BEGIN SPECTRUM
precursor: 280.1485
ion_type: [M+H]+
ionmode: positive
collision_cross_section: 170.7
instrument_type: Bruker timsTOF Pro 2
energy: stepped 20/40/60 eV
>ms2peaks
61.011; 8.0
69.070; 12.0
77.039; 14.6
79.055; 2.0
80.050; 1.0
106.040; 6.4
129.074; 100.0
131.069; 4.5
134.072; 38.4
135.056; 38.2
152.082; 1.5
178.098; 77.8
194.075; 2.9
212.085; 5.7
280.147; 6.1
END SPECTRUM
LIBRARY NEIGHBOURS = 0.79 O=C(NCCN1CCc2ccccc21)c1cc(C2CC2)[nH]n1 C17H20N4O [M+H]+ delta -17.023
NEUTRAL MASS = 279.1405
CANDIDATE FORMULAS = C11H22FN3O2S (-1.6 ppm), C14H21N3OS (+2.5 ppm), C9H16F3N7 (-2.5 ppm), C19H18FN (-4.0 ppm), C15H22NO2P (+8.6 ppm); 17 CHNOPSFCl formulas within 10 ppm
FORMULA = C14H21N3OS
SMILES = O=C(NCCSC1CCCC1)c1cc(C2CC2)[nH]n1
